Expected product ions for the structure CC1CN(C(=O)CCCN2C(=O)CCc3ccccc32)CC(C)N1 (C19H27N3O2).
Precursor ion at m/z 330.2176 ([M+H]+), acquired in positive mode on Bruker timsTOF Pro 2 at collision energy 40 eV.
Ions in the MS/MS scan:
132.0813: 34 C9H10N+,
148.0762: 20 C9H10NO+,
160.0764: 39 C10H10NO+,
170.0969: 36 C12H12N+,
174.0919: 22 C11H12NO+,
183.1500: 48 C10H19N2O+,
188.1075: 100 C12H14NO+,
216.1026: 93 C13H14NO2+
Collision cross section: 181.4
